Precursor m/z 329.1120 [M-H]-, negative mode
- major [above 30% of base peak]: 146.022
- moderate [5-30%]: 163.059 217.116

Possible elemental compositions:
C11H23ClN2O7 (-0.3 ppm), C15H17F3N2O3 (+0.5 ppm), C11H24FN2O4PS (+4.3 ppm), C9H22N4O7S (-5.0 ppm), C17H24ClFOS (-8.4 ppm); 66 CHNOPSFCl formulas within 10 ppm
Suggest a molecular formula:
C15H17F3N2O3
Top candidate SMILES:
O=C(O)CCC1CCCN(C(=O)c2ccncc2C(F)(F)F)C1
Instrument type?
Bruker timsTOF Pro 2
CE:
40 eV
CCS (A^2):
178.2
